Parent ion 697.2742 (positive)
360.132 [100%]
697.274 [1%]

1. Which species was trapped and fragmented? [2M+Na]+
2. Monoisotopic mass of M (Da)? 337.1426
3. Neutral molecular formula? C19H19N3O3
4. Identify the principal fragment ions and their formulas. 360.132 C19H19N3NaO3+
5. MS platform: Bruker timsTOF Pro 2
6. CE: 20 eV
7. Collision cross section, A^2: 260.6
